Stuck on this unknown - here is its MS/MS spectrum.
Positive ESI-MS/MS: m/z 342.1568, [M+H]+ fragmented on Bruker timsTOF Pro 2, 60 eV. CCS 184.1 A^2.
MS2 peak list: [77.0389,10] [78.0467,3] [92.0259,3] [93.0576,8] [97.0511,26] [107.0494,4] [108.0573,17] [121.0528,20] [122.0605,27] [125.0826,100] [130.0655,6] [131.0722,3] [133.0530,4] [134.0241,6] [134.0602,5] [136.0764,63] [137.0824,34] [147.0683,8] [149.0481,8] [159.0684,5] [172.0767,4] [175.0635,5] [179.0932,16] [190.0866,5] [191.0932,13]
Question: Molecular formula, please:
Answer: C17H19N5O3
Question: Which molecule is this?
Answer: 1-(4-methoxyphenyl)-4-{4H,5H,6H,7H-[1,2,4]triazolo[1,5-a]pyrimidine-4-carbonyl}pyrrolidin-2-one
Question: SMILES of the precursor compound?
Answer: COc1ccc(N2CC(C(=O)N3CCCn4ncnc43)CC2=O)cc1
